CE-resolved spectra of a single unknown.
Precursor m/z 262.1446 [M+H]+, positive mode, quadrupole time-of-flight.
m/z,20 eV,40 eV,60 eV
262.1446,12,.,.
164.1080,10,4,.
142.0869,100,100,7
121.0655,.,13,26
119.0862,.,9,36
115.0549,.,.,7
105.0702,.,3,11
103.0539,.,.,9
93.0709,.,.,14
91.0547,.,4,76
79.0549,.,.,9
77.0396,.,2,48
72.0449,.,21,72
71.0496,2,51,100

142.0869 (C7H12NO2+) dominates at low energy and 71.0496 (C4H7O+) at high energy.
Major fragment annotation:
142.0869 C7H12NO2+; 121.0655 C8H9O+; 119.0862 C9H11+; 105.0702 C8H9+; 93.0709 C7H9+; 91.0547 C7H7+; 77.0396 C6H5+; 72.0449 C3H6NO+
Neutral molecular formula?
C15H19NO3
Q: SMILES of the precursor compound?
c1cc2c(cc1C)CN(C(=O)C1CCCO1)CCO2
